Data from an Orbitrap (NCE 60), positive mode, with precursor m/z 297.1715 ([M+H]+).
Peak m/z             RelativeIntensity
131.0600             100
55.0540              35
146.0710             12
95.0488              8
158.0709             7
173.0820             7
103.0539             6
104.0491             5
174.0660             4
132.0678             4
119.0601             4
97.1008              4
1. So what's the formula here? C17H20N4O
2. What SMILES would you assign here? CC1(C)CCCC1c1nc(Cc2ccc3cn[nH]c3c2)no1
